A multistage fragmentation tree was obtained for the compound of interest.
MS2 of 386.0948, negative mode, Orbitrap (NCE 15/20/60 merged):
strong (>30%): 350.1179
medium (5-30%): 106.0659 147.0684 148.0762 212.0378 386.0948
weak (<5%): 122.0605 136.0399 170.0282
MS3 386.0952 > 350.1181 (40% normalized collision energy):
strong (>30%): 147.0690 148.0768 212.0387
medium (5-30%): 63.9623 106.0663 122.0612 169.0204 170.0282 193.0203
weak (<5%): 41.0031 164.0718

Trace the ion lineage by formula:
C16H21ClN3O4S- -(ClH)-> C16H20N3O4S-
{"adduct": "[M+Cl]-", "formula": "C16H21N3O4S", "smiles": "CC(=O)Nc1cc(S(=O)(=O)N2CCN(C3CC3)C(=O)C2)ccc1C"}
